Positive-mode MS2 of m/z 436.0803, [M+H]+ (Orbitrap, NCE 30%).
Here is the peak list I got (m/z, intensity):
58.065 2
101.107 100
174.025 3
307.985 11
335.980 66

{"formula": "C18H22BrN5OS", "smiles": "CCc1nc2sc(C(c3cccc(Br)c3)N3CCN(C)CC3)c(O)n2n1"}
